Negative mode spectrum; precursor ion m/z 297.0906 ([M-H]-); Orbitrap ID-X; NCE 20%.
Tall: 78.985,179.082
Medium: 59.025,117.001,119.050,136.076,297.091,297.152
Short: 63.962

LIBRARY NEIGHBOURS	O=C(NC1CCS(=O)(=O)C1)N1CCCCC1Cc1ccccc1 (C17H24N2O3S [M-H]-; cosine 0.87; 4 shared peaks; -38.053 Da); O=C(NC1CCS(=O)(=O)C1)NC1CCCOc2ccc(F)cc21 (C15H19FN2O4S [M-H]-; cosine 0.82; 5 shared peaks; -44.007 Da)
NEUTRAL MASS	298.0987
FORMULA	C13H18N2O4S
GROUPS	sulfone, phenol, urea, benzene ring
SMILES	O=C(NCCc1ccc(O)cc1)NC1CCS(=O)(=O)C1
